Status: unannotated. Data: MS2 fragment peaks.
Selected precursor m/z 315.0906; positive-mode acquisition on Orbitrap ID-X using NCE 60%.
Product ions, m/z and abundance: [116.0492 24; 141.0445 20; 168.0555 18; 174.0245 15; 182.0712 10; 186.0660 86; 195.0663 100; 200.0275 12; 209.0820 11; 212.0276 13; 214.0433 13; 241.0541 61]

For [M+H]+ the neutral molecule weighs 315.0906 - 1.0073 = 314.0833.
5 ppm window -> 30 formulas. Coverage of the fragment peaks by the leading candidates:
C7H15F5N4O2S -0.8 ppm, 82%
C15H14N4O2S -1.3 ppm, 100%
C8H16F5N2O3P +4.6 ppm, 66%
We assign C15H14N4O2S, which fits the MS/MS peaks best (-1.3 ppm; RDBE = 11).
Fragment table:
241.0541 C12H9N4S+, loss of C3H6O2
212.0276 C11H6N3S+, loss of C4H9NO2
195.0663 C11H7N4+, loss of C4H8O2S
Output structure CCOC(=O)CSc1ncnc2c1cnn2-c1ccccc1, formula C15H14N4O2S.
